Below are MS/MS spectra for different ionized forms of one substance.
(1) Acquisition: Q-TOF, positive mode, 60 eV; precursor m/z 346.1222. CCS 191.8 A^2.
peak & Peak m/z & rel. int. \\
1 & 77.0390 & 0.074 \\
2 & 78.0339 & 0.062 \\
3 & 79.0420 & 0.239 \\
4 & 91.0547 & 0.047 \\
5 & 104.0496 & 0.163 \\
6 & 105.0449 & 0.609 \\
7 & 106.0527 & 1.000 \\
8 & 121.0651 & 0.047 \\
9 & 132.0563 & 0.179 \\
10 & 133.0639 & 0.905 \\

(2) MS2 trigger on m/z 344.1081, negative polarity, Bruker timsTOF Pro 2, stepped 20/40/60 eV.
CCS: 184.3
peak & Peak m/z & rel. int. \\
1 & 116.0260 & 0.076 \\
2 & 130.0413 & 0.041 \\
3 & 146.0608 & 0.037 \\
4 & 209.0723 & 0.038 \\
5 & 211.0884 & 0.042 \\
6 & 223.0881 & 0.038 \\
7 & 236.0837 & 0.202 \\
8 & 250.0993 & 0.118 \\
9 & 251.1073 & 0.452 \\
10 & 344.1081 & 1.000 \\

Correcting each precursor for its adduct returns 345.1149 from 346.1222 as [M+H]+; 345.1154 from 344.1081 as [M-H]-.
{"formula": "C17H19N3O3S", "fragments": "from the [M+H]+ precursor, 133.0639 C9H9O+, 132.0563 C7H6N3+, 121.0651 C8H9O+, 91.0547 C7H7+, 77.0390 C6H5+", "smiles": "CCOc1cc(C)c(S(=O)(=O)Nc2ccc3cn[nH]c3c2)cc1C", "name": "4-ethoxy-N-(1H-indazol-6-yl)-2,5-dimethylbenzene-1-sulfonamide"}
